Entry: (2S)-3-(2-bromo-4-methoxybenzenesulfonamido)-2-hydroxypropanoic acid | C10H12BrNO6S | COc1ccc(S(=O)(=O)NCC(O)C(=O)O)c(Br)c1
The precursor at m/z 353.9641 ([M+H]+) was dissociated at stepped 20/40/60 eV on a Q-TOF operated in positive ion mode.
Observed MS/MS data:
75.0239 4
76.0307 6
77.0393 6
78.0467 45
88.0397 24
106.0419 4
154.9499 35
169.9364 80
172.9595 19
184.9599 47
186.9730 4
200.9550 70
232.9255 8
248.9224 100
307.9607 35
353.9670 5
